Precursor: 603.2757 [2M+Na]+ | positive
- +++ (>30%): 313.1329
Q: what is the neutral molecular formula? C16H19FN2O2. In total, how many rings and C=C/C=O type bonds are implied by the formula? 8. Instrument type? Bruker timsTOF Pro 2. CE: 40 eV. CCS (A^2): 243.8.
